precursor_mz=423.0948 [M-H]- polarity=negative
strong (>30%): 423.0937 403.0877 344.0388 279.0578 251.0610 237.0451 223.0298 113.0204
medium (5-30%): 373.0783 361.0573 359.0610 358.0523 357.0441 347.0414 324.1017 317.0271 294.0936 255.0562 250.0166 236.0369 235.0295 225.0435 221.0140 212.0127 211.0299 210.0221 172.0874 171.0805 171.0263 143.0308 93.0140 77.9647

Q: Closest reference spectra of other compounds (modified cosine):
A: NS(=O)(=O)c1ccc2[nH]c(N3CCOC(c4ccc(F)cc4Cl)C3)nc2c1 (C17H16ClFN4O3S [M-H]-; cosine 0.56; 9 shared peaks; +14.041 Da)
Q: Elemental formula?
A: C18H18F2N4O4S
Q: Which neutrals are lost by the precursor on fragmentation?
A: FH (hydrogen fluoride) to 403.0877
Q: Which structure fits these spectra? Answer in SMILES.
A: COc1cc(F)cc(F)c1C1CN(c2nc3cc(S(N)(=O)=O)ccc3[nH]2)CCO1
Q: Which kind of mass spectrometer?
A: Bruker timsTOF Pro 2
Q: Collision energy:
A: 40 eV
Q: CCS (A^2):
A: 211.7
